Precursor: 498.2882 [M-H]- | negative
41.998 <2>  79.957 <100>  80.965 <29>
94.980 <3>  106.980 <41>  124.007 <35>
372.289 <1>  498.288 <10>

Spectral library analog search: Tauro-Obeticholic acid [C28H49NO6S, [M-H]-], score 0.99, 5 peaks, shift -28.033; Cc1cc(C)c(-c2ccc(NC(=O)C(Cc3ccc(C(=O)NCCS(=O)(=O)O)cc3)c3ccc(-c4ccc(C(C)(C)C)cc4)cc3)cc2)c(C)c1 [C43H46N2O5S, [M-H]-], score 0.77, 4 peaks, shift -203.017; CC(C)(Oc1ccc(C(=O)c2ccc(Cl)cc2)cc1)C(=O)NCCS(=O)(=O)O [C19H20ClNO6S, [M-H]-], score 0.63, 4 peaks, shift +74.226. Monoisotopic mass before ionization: 499.2968. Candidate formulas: C24H43Cl2N7 (-0.4 ppm), C22H39ClFN9O (+0.9 ppm), C26H45NO6S (-2.6 ppm), C22H42ClN9S (-3.5 ppm), C23H46FNO7S (-4.9 ppm); 51 CHNOPSFCl formulas within 5 ppm. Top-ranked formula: C26H45NO6S. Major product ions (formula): 124.007 C2H6NO3S-, 106.980 C2H3O3S-, 80.965 HO3S-, 79.957 O3S-. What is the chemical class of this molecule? Steroids and steroid derivatives / Bile acids, alcohols and derivatives. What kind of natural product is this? Terpenoids / Steroids / Cholane steroids. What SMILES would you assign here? CC(CCC(=O)NCCS(=O)(=O)O)C1CCC2C3C(O)CC4CC(O)CCC4(C)C3CCC12C. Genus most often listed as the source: Homo. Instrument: Orbitrap ID-X. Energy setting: 75% (normalized).
